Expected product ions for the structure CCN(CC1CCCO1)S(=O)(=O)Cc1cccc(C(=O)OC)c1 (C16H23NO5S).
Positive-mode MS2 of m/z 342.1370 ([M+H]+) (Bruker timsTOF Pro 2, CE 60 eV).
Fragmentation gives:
65.039:5 <C5H5+>; 68.049:4 <C4H6N+>; 70.066:3 <C4H8N+>; 78.047:8 <C6H6+>; 89.037:4 <C7H5+>; 90.046:10 <C7H6+>; 91.055:100 <C7H7+>; 92.054:4 <C3H10NS+>; 105.034:4 <C7H5O+>; 106.042:2 <C7H6O+>; 106.045:6; 110.098:2 <C7H12N+>; 114.105:3; 118.040:4 <C8H6O+>; 119.050:93 <C8H7O+>; 129.044:2; 149.060:24 <C9H9O2+>; 167.054:4; 186.100:3
